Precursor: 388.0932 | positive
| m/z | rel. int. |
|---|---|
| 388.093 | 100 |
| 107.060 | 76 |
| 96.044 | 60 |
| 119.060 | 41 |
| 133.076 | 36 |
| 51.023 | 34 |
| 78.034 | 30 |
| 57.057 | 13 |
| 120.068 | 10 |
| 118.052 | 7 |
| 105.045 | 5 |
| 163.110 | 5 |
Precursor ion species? [M+H]+. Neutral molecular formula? C16H16F3N3O3S. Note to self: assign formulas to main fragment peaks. 133.076 C8H9N2+; 119.060 C7H7N2+; 107.060 C6H7N2+. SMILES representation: CN(C1CN(c2ccccn2)C1)S(=O)(=O)c1ccccc1OC(F)(F)F. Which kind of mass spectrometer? Orbitrap ID-X, MSn scans merged into one pseudo-MS2. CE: NCE 20/40/45/60 merged.
